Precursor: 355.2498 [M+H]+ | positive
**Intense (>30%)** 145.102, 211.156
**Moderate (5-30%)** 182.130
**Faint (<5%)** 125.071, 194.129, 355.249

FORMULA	C21H30N4O
FRAGMENTS	211.156 C10H19N4O+; 182.130 C9H16N3O+; 145.102 C11H13+
RDBE	9
SMILES	Cc1ccc2c(c1)C(NCC1OCCN(C)C1c1ccnn1C)CCC2
INSTRUMENT	Bruker timsTOF Pro 2
COLLISION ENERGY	20 eV
CCS	186.7
